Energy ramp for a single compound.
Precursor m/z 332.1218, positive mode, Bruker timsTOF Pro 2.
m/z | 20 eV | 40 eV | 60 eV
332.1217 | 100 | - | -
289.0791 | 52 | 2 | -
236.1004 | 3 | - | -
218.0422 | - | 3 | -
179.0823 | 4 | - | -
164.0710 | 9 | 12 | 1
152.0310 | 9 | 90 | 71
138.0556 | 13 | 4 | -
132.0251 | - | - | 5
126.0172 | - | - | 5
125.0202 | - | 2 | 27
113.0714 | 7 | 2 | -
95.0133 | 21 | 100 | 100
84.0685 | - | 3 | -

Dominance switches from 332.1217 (C17H16F2N3O2+) to 95.0133 (C5H3O2+) across the collision energy range.
Q: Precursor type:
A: [M+H]+
Q: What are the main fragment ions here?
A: 289.0791 C15H11F2N2O2+, 164.0710 C9H10NO2+, 152.0310 C8H4F2N+, 138.0556 C7H8NO2+, 125.0202 C7H3F2+, 95.0133 C5H3O2+
Q: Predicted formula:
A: C17H15F2N3O2
Q: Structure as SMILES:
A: N#Cc1cc(CN2CCN(C(=O)c3ccco3)CC2)c(F)cc1F
